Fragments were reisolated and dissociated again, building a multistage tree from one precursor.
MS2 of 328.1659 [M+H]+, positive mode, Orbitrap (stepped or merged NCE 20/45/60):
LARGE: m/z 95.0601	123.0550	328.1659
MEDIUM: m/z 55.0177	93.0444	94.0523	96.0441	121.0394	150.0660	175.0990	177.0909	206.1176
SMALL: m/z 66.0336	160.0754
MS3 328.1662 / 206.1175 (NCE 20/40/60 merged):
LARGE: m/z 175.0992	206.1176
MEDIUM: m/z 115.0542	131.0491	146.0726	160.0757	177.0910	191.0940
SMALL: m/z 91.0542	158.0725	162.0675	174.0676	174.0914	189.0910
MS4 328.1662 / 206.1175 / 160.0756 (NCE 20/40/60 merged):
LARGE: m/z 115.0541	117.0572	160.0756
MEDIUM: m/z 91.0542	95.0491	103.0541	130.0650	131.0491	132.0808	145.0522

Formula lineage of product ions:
C18H22N3O3+, minus C6H6N2O gives C12H16NO2+, minus C2H6O gives C10H10NO+
1. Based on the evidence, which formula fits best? C18H21N3O3
2. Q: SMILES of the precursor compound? COc1cc2c(cc1OC)CCN(C(=O)c1ccnnc1C)CC2
